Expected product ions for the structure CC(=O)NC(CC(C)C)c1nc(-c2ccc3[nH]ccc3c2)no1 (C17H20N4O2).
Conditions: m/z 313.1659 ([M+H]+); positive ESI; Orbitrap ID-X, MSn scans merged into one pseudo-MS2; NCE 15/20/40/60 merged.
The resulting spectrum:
Dominant [> 30 %]: 86.0963	89.0385	128.1070	134.0600	158.0713
Intermediate [5–30 %]: 41.0386	43.0179	43.0543	44.0495	116.0494	144.0556	156.1019
Minor [≤ 5 %]: 60.0444	63.0229	69.0698	107.0491	271.1556
